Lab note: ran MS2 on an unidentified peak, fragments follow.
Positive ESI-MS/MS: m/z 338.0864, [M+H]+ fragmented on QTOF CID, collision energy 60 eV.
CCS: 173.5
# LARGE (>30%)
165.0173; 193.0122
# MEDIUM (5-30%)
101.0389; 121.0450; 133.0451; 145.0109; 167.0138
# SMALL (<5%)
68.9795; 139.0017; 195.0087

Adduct [M+H]+ -> M = 338.0864 - 1.0073 = 337.0791 Da
Accurate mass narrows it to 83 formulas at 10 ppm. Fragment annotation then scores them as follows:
C11H11F4N5O3 -2.0 ppm, 98%
C16H16FNO4S +2.1 ppm, 100%
C10H12N9O3P -2.8 ppm, 98%
C12H15F3N3O3P -3.5 ppm, 97%
C13H15ClF3N3O2 -4.1 ppm, 97%
Top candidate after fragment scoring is C16H16FNO4S at +2.1 ppm with RDBE 9.
Subformula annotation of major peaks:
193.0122 C10H6FOS+, loss of C6H11NO3
165.0173 C9H6FS+, loss of C7H11NO4
145.0109 C9H5S+, loss of C7H12FNO4
Structural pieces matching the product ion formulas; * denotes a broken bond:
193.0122 *C(=O)c1sc2ccc(F)cc2c1C
165.0173 *c1sc2ccc(F)cc2c1C
145.0109 *c1ccc2sc(*)c(C)c2c1
Everything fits 2-[4-(5-fluoro-3-methyl-1-benzothiophene-2-carbonyl)morpholin-2-yl]acetic acid, C16H16FNO4S, SMILES c1(C)c(C(=O)N2CCOC(CC(=O)O)C2)sc2ccc(F)cc12.
